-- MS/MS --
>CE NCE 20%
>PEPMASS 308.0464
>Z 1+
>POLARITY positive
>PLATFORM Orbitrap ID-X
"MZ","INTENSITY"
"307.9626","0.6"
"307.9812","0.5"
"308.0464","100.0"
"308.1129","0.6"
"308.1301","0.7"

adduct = [M+H]+
neutral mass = 307.0392
formula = C13H11Cl2N5
